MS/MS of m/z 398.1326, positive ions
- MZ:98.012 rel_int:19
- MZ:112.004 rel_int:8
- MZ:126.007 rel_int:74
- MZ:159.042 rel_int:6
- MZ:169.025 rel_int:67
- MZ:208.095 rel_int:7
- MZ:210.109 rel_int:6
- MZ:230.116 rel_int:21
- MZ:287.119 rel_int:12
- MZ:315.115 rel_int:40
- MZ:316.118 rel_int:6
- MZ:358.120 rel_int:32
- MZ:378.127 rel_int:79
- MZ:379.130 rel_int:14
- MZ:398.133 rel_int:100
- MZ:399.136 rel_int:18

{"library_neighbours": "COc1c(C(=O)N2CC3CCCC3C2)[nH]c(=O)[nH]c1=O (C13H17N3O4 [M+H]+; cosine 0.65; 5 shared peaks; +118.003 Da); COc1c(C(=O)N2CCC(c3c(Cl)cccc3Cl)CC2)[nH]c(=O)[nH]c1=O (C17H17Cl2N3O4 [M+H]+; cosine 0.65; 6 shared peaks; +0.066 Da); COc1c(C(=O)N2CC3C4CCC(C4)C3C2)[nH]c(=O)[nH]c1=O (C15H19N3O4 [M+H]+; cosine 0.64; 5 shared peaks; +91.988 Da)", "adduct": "[M+H]+", "neutral_mass": "397.1249", "formula": "C18H18F3N3O4", "fragments": "378.127 C18H18F2N3O4+; 358.120 C18H17FN3O4+; 169.025 C6H5N2O4+", "neutral_losses": "FH (hydrogen fluoride) to 378.127", "smiles": "COc1c(C(=O)N2CCCC(c3cccc(C(F)(F)F)c3)C2)[nH]c(=O)[nH]c1=O", "name": "5-methoxy-6-{3-[3-(trifluoromethyl)phenyl]piperidine-1-carbonyl}-1,2,3,4-tetrahydropyrimidine-2,4-dione", "instrument": "Bruker timsTOF Pro 2", "collision_energy": "20/40/60 eV combined", "ccs": "182.1"}
